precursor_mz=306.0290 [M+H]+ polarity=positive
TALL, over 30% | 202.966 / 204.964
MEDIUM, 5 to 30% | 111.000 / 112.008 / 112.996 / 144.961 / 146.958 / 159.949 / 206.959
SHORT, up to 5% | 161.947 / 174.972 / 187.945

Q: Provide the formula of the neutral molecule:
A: C12H13Cl2NO4
Q: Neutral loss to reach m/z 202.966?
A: C4H9NO2
Q: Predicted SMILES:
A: COc1c(Cl)cc(C(=O)NC(C)(C)C(=O)O)cc1Cl
Q: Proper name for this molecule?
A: 2-[(3,5-dichloro-4-methoxyphenyl)formamido]-2-methylpropanoic acid
Q: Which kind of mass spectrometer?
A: Bruker timsTOF Pro 2
Q: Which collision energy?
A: 40 eV
Q: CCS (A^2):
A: 166.7
